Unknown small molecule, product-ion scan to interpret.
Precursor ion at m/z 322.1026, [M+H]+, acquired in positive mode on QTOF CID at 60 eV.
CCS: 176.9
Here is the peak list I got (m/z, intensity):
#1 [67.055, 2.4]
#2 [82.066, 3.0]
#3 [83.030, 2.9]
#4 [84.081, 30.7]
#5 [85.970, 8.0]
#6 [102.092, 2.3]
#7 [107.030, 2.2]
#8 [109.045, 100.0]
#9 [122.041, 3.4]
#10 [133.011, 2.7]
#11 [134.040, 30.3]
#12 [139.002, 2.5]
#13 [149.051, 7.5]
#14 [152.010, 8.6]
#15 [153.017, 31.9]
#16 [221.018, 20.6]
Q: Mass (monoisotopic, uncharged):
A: 321.0947
Q: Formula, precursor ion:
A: C15H17FN3O2S+
Q: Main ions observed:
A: 221.018 C10H6FN2OS+; 109.045 C7H6F+; 84.081 C5H10N+; 82.066 C5H8N+
Q: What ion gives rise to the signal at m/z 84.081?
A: C5H10N+
Q: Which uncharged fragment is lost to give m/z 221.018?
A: C5H11NO
Q: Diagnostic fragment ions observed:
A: 109.045 = fluorobenzyl; 84.081 = tetrahydropyridinium (piperidine type)
Q: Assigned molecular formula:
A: C15H16FN3O2S
Q: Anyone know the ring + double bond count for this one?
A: 9
Q: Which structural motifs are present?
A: alcohol; urea; benzene ring; piperidine; thiazole; aryl fluoride
Q: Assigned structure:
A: O=C(Nc1ncc(-c2ccccc2F)s1)N1CCC(O)CC1
